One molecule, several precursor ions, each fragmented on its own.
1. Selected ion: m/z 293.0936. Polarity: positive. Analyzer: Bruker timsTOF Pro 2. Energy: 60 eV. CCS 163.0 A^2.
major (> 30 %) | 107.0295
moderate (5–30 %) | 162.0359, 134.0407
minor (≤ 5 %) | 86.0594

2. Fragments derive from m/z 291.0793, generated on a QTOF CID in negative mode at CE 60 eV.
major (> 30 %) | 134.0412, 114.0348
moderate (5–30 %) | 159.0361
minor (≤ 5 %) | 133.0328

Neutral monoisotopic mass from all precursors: 292.0863 from 293.0936 as [M+H]+, 292.0866 from 291.0793 as [M-H]-.
Question: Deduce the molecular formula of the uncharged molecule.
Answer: C14H13FN2O4
Question: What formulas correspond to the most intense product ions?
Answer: from the [M+H]+ precursor, 162.0359 C9H5FNO+; 134.0407 C8H5FN+
Question: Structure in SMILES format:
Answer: O=C(O)C1CN(C(=O)c2cc3c(F)cccc3[nH]2)CCO1
